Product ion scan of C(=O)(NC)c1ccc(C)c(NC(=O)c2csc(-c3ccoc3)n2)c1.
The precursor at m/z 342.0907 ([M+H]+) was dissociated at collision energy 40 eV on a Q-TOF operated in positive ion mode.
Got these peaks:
# major, > 30 %
177.9964
# moderate, 5–30 %
105.0703, 106.0292, 147.0922, 150.0012, 179.9928, 311.0486
# minor, ≤ 5 %
122.0066, 134.0608, 141.1025, 183.1133, 283.0531
